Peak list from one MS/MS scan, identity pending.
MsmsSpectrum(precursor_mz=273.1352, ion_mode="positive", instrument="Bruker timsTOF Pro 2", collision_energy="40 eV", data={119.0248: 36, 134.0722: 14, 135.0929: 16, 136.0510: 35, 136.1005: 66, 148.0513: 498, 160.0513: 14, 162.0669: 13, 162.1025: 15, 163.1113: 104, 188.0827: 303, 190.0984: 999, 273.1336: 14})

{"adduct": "[M+H]+", "formula": "C14H16N4O2", "groups": "amide, pyridine, pyrrolidine", "smiles": "Cc1cc(C(=O)Nc2ccc(N3CCCC3)nc2)no1", "name": "5-methyl-N-[6-(pyrrolidin-1-yl)pyridin-3-yl]-1,2-oxazole-3-carboxamide"}
